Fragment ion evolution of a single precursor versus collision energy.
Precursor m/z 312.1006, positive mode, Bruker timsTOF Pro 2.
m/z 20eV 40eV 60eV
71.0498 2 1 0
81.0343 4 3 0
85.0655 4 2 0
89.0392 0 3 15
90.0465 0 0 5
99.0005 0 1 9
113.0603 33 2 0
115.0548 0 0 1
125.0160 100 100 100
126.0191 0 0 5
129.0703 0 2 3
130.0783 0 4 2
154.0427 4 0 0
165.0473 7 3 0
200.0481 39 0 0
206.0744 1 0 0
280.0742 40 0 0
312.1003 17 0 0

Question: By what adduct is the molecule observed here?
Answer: [M+H]+
Question: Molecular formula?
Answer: C15H18ClNO4
Question: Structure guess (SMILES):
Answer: OC(=O)CN(Cc1ccc(Cl)cc1)C(=O)C1CC(OC)C1
